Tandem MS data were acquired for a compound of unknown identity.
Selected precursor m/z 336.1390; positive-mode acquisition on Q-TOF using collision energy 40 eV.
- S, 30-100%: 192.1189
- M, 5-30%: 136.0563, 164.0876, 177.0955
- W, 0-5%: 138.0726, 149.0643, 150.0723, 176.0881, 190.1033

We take [M+H]+, so the intact neutral weighs 336.1390 - 1.0073 = 335.1317 Da.
formula_candidates=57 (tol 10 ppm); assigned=C16H19ClFN5; error=+1.3 ppm; rdbe=9
How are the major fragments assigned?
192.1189 C12H15FN+, loss of C4H5ClN4
190.1033 C12H13FN+, loss of C4H7ClN4
177.0955 C11H12FN+, loss of C5H8ClN4
164.0876 C10H11FN+, loss of C6H9ClN4
136.0563 C8H7FN+, loss of C8H13ClN4
Substructures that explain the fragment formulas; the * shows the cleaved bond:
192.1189 *C1CCCN(c2ccc(F)cc2C)C1
190.1033 *C1CCCN(c2ccc(F)cc2C)C1
177.0955 *c1cc(F)ccc1N1CCCC(*)C1
Identified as Cc1cc(F)ccc1N1CCCC(Nc2ncnc(N)c2Cl)C1 (molecular formula C16H19ClFN5).
